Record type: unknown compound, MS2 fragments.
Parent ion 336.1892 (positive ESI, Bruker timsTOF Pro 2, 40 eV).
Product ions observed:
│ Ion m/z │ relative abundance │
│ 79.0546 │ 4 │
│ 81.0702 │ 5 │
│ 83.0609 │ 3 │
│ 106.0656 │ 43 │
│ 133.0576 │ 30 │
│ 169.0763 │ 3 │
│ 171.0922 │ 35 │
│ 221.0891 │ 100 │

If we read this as [M+H]+, the neutral should be 336.1892 - 1.0073 = 335.1819 Da.
Against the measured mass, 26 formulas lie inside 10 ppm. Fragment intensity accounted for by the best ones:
C13H21N9O2 +0.3 ppm, 100%
C15H24F3N3O2 -0.4 ppm, 83%
C18H23F2N3O +3.0 ppm, 100%
C11H26N7O3P -4.6 ppm, 83%
C11H20F3N9 +7.6 ppm, 83%
Explained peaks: C18H23F2N3O ties C13H21N9O2. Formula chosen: C18H23F2N3O (+3.0 ppm, RDBE 8).
Product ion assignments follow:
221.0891 C12H11F2N2+, loss of C6H13NO
171.0922 C11H11N2+, loss of C7H13F2NO
169.0763 C11H9N2+, loss of C7H15F2NO
133.0576 C5H7F2N2+, loss of C13H17NO
106.0656 C7H8N+, loss of C11H16F2N2O
81.0702 C6H9+, loss of C12H15F2N3O
79.0546 C6H7+, loss of C12H17F2N3O
Assign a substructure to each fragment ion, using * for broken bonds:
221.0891 *C(Cc1nccn1C(F)F)c1ccccc1
171.0922 *C(Cc1nccn1*)c1ccccc1
169.0763 *C(Cc1nccn1*)c1ccccc1
133.0576 *Cc1nccn1C(F)F
Record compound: N-{2-[1-(difluoromethyl)-1H-imidazol-2-yl]-1-phenylethyl}-4-methylpentanamide [C18H23F2N3O] CC(C)CCC(=O)NC(Cc1nccn1C(F)F)c1ccccc1
